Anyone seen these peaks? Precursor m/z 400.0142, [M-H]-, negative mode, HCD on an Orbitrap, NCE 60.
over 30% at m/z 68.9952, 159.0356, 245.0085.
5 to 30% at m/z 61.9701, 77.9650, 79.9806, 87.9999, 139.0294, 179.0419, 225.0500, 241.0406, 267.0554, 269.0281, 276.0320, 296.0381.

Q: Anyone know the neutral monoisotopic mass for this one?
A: 401.0213
Q: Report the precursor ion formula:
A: C16H10ClF3N3O2S-
Q: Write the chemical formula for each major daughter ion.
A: 79.9806 H2NO2S-; 77.9650 NO2S-; 68.9952 CF3-; 61.9701 NOS-
Q: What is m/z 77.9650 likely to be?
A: NO2S-
Q: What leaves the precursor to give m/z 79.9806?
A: C16H8ClF3N2
Q: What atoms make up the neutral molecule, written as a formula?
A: C16H11ClF3N3O2S
Q: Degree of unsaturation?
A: 11
Q: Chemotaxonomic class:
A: Azoles / Pyrazoles
Q: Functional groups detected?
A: sulfonamide, benzene ring, pyrazole, trifluoromethyl, aryl chloride
Q: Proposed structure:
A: NS(=O)(=O)c1ccc(-n2nc(C(F)(F)F)cc2-c2ccc(Cl)cc2)cc1
